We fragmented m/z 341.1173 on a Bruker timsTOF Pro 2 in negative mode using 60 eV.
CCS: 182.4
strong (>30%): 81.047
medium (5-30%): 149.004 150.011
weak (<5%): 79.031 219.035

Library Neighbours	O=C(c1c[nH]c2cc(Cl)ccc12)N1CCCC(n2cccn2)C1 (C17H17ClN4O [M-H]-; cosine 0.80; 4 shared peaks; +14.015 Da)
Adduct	[M-H]-
Neutral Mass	342.1247
Candidate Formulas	C18H19ClN4O (-0.5 ppm), C15H20ClFN4O2 (-3.8 ppm), C16H23O6P (+3.9 ppm), C18H18N2O5 (+8.8 ppm); 74 CHNOPSFCl formulas within 10 ppm
Formula	C18H19ClN4O
Fragments	150.011 C8H5ClN-; 149.004 C8H4ClN-; 81.047 C4H5N2-
Groups	amide, benzene ring, indole, pyrrolidine, pyrazole, aryl chloride
Smiles	Cc1cnn(CC2CCCN2C(=O)c2c[nH]c3cc(Cl)ccc23)c1
